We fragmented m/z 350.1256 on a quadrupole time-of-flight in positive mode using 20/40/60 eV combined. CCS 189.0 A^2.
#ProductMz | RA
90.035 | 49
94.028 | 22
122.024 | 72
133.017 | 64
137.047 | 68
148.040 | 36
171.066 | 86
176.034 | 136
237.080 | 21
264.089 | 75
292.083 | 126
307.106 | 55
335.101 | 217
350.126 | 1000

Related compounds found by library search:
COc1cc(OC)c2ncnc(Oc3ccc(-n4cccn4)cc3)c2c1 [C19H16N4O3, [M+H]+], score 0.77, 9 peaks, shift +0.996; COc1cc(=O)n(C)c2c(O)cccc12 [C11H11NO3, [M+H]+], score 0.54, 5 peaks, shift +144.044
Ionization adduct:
[M+H]+
neutral_monoisotopic_mass:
349.1175
Formula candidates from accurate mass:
C13H24ClF3NO2P (-0.6 ppm), C18H15N5O3 (+2.4 ppm), C15H19ClF3N3O (+4.2 ppm), C10H19N7O5S (+4.3 ppm), C15H19N5O3S (-7.3 ppm); 78 CHNOPSFCl formulas within 10 ppm
What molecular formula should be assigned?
C18H15N5O3
Write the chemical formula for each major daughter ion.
335.101 C17H13N5O3+; 292.083 C15H10N5O2+; 176.034 C9H6NO3+
Which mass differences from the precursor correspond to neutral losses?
CH3 (a methyl radical) to 335.101
rdbe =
14
2D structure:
COc1cc(OC)c2ncnc(Oc3ccc(-n4cncn4)cc3)c2c1
